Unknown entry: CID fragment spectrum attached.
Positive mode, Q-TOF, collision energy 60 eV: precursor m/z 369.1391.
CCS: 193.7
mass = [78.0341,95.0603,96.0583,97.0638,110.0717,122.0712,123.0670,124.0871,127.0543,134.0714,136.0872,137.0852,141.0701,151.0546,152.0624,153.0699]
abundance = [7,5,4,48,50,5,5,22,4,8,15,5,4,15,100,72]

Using [M+H]+, the arithmetic 369.1391 - 1.0073 gives 368.1318 Da for M.
Candidates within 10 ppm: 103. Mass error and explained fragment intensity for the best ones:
C16H21FN4O3S 0.0 ppm, 100%
C14H15F3N8O -0.7 ppm, 100%
C12H20N10S2 +1.2 ppm, 100%
C24H17FN2O -1.8 ppm, 100%
C19H20N4O2S +3.1 ppm, 100%
Explained-intensity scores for C19H20N4O2S and C12H20N10S2 are indistinguishable; the molecular formula is C19H20N4O2S (+3.1 ppm, RDBE 12).
The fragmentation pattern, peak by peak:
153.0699 C12H9+, loss of C7H12N4O2S
152.0624 C12H8+, loss of C7H13N4O2S
151.0546 C12H7+, loss of C7H14N4O2S
136.0872 C7H10N3+, loss of C12H11NO2S
134.0714 C7H8N3+, loss of C12H13NO2S
124.0871 C6H10N3+, loss of C13H11NO2S
110.0717 C5H8N3+, loss of C14H13NO2S
Q: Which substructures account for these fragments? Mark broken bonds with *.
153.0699 *c1ccc(-c2ccccc2)cc1
152.0624 *c1ccc(-c2ccccc2)cc1
151.0546 *c1ccc(-c2ccccc2)cc1
136.0872 *C1CCc2nc(C)nn2C1
Match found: C19H20N4O2S / Cc1nc2n(n1)CC(NS(=O)(=O)c1ccc(-c3ccccc3)cc1)CC2
